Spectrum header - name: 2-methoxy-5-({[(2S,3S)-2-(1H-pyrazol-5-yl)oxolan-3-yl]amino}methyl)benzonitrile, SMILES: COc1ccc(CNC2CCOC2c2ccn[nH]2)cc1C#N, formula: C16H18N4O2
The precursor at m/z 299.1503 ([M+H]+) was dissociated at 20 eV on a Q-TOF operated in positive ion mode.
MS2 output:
strong (>30%): 146.061 [C9H8NO+]
medium (5-30%): 137.072 [C7H9N2O+] 255.125 [C14H15N4O+] 281.140 [C16H17N4O+] 299.151 [C16H19N4O2+]
weak (<5%): 136.088 [C7H10N3+]
CCS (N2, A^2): 173.4
